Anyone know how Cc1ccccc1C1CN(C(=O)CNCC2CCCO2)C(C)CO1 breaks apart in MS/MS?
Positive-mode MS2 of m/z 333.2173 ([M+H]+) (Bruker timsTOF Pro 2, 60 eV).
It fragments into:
70.065	100
80.050	19
81.058	14
83.049	27
84.081	13
85.065	48
86.097	13
91.054	28
96.081	55
105.070	22
114.091	77
115.055	43
117.071	70
119.073	25
119.086	12
134.097	100
CCS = 177.9
